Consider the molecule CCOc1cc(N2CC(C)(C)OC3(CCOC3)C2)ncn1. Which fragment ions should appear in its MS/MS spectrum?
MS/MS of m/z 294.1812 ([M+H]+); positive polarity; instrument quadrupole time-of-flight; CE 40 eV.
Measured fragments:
(83.0497 10) <C5H7O+>, (122.0605 13) <C7H8NO+>, (124.0509 10) <C5H6N3O+>, (136.0509 3) <C6H6N3O+>, (150.0664 3) <C7H8N3O+>, (164.0825 2) <C8H10N3O+>, (166.0980 6) <C8H12N3O+>, (178.0978 17) <C9H12N3O+>, (248.1395 4) <C13H18N3O2+>, (266.1504 100) <C13H20N3O3+>, (294.1821 6) <C15H24N3O3+>
CCS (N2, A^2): 169.8
